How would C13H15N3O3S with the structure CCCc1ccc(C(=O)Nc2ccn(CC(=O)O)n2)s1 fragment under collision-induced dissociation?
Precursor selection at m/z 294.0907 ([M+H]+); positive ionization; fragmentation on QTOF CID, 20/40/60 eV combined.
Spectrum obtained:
[153.038,100] [C8H9OS+] [294.091,85] [C13H16N3O3S+] [127.059,64] [C7H11S+] [122.036,53] [C5H4N3O+] [276.081,45] [C13H14N3O2S+] [96.004,37] [C5H4S+] [123.999,32] [168.041,28] [C6H6N3O3+] [85.012,14] [C4H5S+] [248.086,10] [C12H14N3OS+] [247.042,8] [94.996,5] [C5H3S+] [91.055,5] [69.989,2]
CCS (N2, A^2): 171.9
